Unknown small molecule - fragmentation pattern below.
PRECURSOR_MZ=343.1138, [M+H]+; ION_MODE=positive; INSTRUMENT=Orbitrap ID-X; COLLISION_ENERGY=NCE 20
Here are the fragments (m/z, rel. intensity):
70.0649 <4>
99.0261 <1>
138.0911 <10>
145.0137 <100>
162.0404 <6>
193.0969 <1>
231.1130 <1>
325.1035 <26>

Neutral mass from [M+H]+: 343.1138 - 1.0073 = 342.1065 Da.
Candidate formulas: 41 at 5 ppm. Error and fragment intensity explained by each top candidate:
C11H18F3N4O3P -1.0 ppm, 99%
C9H23N6O2PS2 +1.1 ppm, 83%
C15H22N2O3S2 -1.9 ppm, 100%
C11H19FN2O9 -2.7 ppm, 94%
The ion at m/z 99.0261 discriminates the candidates: C15H22N2O3S2 gives C5H7S+, while C11H18F3N4O3P offers no subformula.
Record: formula C15H22N2O3S2; mass accuracy -1.9 ppm; RDBE 6; chosen by fragment support.
Annotated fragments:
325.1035 C15H21N2O2S2+, loss of water (H2O)
162.0404 C6H12NS2+, loss of C9H11NO3
145.0137 C6H9S2+, loss of C9H14N2O3
138.0911 C8H12NO+, loss of C7H11NO2S2
70.0649 C4H8N+, loss of C11H15NO3S2
Observed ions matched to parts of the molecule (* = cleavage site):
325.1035 *C1(CNC(=O)Nc2ccccc2OCC)CSCCSC1
162.0404 *NCC1(*)CSCCSC1
145.0137 *CC1(*)CSCCSC1
138.0911 *Nc1ccccc1OCC
Record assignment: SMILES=CCOc1ccccc1NC(=O)NCC1(O)CSCCSC1; formula=C15H22N2O3S2
